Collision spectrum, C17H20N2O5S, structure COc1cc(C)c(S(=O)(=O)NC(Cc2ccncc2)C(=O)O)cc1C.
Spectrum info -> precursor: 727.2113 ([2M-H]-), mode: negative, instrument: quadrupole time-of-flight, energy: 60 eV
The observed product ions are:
strong (>30%): 199.0431 [C9H11O3S-]
medium (5-30%): 104.0511 [C7H6N-] 148.0410 [C8H6NO2-] 214.0546 [C9H12NO3S-] 363.1019 [C17H19N2O5S-]
weak (<5%): 200.0514
CCS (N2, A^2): 252.2
